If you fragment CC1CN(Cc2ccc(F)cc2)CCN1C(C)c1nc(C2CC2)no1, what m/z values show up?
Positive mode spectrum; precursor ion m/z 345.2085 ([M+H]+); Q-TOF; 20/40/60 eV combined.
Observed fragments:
strong (>30%): 235.1613 109.0452
medium (5-30%): 220.1377 111.0920 345.2094 164.0874
weak (<5%): 98.0965 83.0293
CCS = 181.6
